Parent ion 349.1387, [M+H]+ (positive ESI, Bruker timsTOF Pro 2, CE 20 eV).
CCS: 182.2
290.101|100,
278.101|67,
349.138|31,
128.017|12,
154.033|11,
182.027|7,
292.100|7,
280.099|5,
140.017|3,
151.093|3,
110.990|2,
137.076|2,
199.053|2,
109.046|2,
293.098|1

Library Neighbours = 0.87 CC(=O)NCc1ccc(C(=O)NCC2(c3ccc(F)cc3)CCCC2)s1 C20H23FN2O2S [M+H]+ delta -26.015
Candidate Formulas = C11H21FN8S2 (-0.1 ppm), C18H21FN2O2S (+1.9 ppm), C15H17FN6O3 (-9.2 ppm); 86 CHNOPSFCl formulas within 10 ppm
Formula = C18H21FN2O2S
Smiles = CC(=O)NCc1ccc(C(=O)NCC(C)(C)c2ccc(F)cc2)s1
